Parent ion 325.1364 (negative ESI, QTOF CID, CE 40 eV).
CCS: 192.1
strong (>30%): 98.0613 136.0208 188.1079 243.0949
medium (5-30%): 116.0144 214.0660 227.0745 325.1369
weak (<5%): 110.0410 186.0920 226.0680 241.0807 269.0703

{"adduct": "[M-H]-", "formula": "C19H19FN2O2", "smiles": "CC1CC1C(=O)NCc1ccc(C(=O)Nc2ccc(F)cc2)cc1"}
